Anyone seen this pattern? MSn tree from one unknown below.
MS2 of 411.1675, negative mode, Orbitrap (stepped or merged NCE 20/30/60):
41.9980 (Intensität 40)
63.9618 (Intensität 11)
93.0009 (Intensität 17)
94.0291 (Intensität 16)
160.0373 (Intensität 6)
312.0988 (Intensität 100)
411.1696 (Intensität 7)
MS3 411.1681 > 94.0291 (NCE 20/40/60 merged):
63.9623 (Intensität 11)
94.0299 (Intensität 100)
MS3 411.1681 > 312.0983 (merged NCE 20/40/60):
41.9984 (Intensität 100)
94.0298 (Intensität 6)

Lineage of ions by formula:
C21H23N4O5- -(C16H19N3O4)-> C5H4NO-
C21H23N4O5- -(C5H9NO)-> C16H14N3O4-
1. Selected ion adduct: [M-H]-
2. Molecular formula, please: C21H24N4O5
3. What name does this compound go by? N-(BUTAN-2-YL)-2-{3-[3-(3,4-DIMETHOXYPHENYL)-1,2,4-OXADIAZOL-5-YL]-2-OXO-1,2-DIHYDROPYRIDIN-1-YL}ACETAMIDE
4. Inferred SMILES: CCC(C)NC(=O)Cn1cccc(-c2nc(-c3ccc(OC)c(OC)c3)no2)c1=O
